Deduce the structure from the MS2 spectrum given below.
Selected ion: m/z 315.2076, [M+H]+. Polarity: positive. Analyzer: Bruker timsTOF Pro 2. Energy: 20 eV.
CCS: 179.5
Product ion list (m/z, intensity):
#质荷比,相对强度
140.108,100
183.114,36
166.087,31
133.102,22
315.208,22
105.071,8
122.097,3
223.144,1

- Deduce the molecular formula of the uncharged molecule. C19H26N2O2
- SMILES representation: CCC(NC(=O)N1CC2C3CCC(O3)C2C1)c1ccc(C)cc1
